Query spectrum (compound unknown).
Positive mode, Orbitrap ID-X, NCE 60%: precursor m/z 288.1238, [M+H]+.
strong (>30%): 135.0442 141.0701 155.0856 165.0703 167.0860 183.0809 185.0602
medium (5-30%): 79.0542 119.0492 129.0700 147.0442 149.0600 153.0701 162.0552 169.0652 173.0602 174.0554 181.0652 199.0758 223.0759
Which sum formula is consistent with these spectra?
C16H17NO4
Structure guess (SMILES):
OC1C=C2C3CN(Cc4cc5c(cc43)OCO5)C2CC1O
Which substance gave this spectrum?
Hippagine
